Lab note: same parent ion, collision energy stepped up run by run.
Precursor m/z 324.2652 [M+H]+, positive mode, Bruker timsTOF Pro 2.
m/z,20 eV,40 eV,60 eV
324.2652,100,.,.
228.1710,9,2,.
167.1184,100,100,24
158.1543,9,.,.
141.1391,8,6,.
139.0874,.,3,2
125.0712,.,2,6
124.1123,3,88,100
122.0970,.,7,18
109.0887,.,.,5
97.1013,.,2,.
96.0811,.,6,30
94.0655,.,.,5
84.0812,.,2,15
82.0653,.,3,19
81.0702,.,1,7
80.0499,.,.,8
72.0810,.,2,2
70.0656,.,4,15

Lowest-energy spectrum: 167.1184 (C9H15N2O+) on top. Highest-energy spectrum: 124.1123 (C8H14N+) on top.
1. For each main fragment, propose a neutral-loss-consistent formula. 167.1184 C9H15N2O+; 124.1123 C8H14N+; 122.0970 C8H12N+; 96.0811 C6H10N+; 84.0812 C5H10N+; 82.0653 C5H8N+; 70.0656 C4H8N+
2. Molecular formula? C18H33N3O2
3. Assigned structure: O=C(NCCOC1CCCCCC1)NC1CCN(C2CC2)CC1
